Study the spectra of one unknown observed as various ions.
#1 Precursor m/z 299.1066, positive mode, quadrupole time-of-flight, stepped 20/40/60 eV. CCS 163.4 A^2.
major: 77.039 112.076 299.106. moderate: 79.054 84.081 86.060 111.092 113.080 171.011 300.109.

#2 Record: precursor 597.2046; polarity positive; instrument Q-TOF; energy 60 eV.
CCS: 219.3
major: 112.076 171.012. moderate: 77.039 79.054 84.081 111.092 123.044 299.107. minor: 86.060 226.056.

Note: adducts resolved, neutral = 298.0993 from 299.1066 as [M+H]+; 298.0987 from 597.2046 as [2M+H]+.
Formula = C13H18N2O4S
Fragments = from the [M+H]+ precursor, 171.011 C7H7O3S+, 112.076 C6H10NO+, 84.081 C5H10N+, 79.054 C6H7+, 77.039 C6H5+
Smiles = COc1ccccc1S(=O)(=O)NC1CCN(C)C(=O)C1
Name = 2-methoxy-N-(1-methyl-2-oxopiperidin-4-yl)benzene-1-sulfonamide
